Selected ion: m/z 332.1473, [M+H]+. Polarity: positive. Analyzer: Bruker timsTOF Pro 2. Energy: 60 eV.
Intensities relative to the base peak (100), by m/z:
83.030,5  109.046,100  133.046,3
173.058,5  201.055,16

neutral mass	331.1395
formula	C16H20F3NO3
groups	amide; alcohol; methoxy; benzene ring; pyrrolidine; trifluoromethyl
smiles	COC1CC(CO)N(C(=O)c2ccc(CCC(F)(F)F)cc2)C1
